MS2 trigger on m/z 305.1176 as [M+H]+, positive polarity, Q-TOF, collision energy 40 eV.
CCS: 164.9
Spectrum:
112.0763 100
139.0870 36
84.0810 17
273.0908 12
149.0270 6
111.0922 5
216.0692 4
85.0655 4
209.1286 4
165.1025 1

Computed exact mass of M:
304.1093
Precursor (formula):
C12H21N2O5S+
Propose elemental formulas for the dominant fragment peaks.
273.0908 C11H17N2O4S+, 149.0270 C5H9O3S+, 139.0870 C7H11N2O+, 112.0763 C6H10NO+, 84.0810 C5H10N+
Assignment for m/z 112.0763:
C6H10NO+
NEUTRAL_LOSSES:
CH4O (methanol) to 273.0908
Molecular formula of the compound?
C12H20N2O5S
Unsaturation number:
4
What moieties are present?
amide, lactam, methoxy
Connectivity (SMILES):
COC1CS(=O)(=O)CC1NC(=O)C1(C)CCN(C)C1=O
